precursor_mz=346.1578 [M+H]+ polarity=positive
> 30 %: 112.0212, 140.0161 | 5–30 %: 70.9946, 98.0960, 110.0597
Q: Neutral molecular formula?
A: C18H23N3O2S
Q: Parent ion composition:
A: C18H24N3O2S+
Q: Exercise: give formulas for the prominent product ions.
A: 140.0161 C6H6NOS+; 112.0212 C5H6NS+; 110.0597 C6H8NO+; 98.0960 C6H12N+
Q: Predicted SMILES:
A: Cc1nc(C)c(C(=O)N2CCC(COc3ncccc3C)CC2)s1
Q: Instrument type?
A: Orbitrap ID-X
Q: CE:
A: 60% (normalized)
